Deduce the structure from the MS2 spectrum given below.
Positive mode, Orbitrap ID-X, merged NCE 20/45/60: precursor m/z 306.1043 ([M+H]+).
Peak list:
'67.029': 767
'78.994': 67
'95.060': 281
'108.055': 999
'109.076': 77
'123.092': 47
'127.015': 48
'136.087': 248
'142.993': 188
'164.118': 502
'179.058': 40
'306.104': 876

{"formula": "C11H20N3O3PS", "smiles": "CCN(CC)c1nc(C)cc(OP(=S)(OC)OC)n1", "name": "Pirimiphos-methyl"}
